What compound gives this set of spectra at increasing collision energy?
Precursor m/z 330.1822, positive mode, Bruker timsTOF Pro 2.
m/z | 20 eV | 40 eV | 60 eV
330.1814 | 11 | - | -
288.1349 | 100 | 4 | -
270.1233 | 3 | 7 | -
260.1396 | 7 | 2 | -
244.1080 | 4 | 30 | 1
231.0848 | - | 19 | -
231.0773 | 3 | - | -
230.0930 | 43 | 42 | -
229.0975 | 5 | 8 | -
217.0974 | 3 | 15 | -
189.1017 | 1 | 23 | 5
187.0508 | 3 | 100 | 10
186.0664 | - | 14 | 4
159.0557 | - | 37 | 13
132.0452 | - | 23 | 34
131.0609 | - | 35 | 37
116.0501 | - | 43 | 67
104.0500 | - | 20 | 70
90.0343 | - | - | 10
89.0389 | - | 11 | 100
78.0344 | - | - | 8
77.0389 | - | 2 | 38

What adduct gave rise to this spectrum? [M+H]+. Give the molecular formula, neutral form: C18H23N3O3. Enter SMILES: CC1CN(C(=O)c2cc(C3CC3)nc3onc(C(C)C)c23)CCO1.
